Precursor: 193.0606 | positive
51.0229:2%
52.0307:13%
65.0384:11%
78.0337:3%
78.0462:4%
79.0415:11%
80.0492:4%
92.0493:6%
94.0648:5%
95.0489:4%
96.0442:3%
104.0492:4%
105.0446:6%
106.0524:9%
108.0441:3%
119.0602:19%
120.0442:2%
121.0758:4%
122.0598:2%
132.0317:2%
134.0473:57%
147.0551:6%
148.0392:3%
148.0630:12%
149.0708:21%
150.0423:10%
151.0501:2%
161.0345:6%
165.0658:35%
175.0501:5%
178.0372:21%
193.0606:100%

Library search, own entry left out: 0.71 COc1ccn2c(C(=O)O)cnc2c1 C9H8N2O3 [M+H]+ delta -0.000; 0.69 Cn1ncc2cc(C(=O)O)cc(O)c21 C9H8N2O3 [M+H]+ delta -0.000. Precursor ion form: [M+H]+. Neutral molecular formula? C9H8N2O3. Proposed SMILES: Cn1ncc2c(O)cc(C(=O)O)cc21. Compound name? 4-hydroxy-1-methyl-1H-indazole-6-carboxylic acid. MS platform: Orbitrap ID-X, MSn scans merged into one pseudo-MS2. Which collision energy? stepped or merged NCE 20/40/45/60.
